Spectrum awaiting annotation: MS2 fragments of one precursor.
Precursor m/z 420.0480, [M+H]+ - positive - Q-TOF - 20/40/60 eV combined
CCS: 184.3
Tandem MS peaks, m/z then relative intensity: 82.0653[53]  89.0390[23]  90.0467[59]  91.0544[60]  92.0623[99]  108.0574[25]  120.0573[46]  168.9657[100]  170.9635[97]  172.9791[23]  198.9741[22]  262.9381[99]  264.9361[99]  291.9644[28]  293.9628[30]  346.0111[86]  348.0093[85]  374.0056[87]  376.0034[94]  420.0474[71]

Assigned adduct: [M+H]+. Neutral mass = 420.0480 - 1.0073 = 419.0407 Da.
Allowing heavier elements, C16H22BrNO5S fits at +1.2 ppm (RDBE 6).
Fragment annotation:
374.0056 C14H17BrNO4S+, loss of ethanol (C2H6O)
346.0111 C13H17BrNO3S+, loss of C3H6O2 (methyl acetate or propionic acid)
262.9381 C8H8BrO3S+, loss of C8H15NO2
168.9657 C7H6Br+, loss of C9H17NO5S
120.0573 C8H8O+, loss of C8H15BrNO4S
92.0623 C7H8+, loss of C9H15BrNO5S
91.0544 C7H7+, loss of C9H16BrNO5S
90.0467 C7H6+, loss of C9H17BrNO5S
82.0653 C5H8N+, loss of C11H15BrO5S
Bond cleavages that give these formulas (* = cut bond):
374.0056 *C(=O)C1CCN(S(=O)(=O)c2cc(Br)c(C)cc2OC)CC1
346.0111 *C1CCN(S(=O)(=O)c2cc(Br)c(C)cc2OC)CC1
262.9381 *S(=O)(=O)c1cc(Br)c(C)cc1OC
168.9657 *c1cc(C)c(Br)cc1*
Spectrum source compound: CCOC(=O)C1CCN(S(=O)(=O)c2cc(Br)c(C)cc2OC)CC1, C16H22BrNO5S.
